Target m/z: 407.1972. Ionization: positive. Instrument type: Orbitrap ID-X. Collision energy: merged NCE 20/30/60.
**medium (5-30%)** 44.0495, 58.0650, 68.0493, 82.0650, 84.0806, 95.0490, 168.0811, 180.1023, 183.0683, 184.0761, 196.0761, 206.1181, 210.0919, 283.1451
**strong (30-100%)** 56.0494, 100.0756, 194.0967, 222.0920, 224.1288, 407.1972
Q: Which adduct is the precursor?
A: [M+H]+
Q: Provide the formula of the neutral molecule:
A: C24H26N2O4
Q: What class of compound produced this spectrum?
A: Carbazoles
Q: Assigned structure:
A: COc1ccccc1OCCNCC(O)COc1cccc2[nH]c3ccccc3c12
Q: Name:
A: carvedilol
